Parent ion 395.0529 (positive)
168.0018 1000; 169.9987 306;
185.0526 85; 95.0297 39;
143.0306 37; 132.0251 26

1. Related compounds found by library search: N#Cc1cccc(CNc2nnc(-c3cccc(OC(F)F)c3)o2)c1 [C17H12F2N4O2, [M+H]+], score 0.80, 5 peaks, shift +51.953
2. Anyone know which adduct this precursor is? [M+H]+
3. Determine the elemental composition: C17H10ClF3N4O2
4. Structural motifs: nitrile; benzene ring; aryl fluoride; aryl chloride
5. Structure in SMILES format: c1c(OC(F)F)cccc1-c1nnc(NCc2ccc(F)c(C#N)c2Cl)o1
6. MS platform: Bruker timsTOF Pro 2
7. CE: 40 eV
8. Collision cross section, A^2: 192.4
